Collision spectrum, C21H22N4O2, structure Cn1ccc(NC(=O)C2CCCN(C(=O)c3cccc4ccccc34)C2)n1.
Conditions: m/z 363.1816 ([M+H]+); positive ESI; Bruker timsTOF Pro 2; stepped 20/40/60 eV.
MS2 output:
127.055	644
155.050	999
238.123	27
266.118	290
363.182	161
